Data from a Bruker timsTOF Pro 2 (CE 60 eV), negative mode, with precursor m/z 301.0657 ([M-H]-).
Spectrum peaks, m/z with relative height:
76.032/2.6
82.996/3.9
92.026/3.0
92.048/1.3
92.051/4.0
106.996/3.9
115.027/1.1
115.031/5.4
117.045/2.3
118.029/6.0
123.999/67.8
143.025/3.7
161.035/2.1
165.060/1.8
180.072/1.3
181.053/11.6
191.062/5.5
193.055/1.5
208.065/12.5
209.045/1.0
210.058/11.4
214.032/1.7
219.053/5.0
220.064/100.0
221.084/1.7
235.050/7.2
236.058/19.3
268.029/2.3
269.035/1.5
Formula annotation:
C15H14N2O3S
Key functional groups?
amide; benzene ring
In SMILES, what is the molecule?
CS(=O)c1ccc(C(=O)Nc2ccccc2C(N)=O)cc1
Annotated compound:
N-(2-carbamoylphenyl)-4-methanesulfinylbenzamide
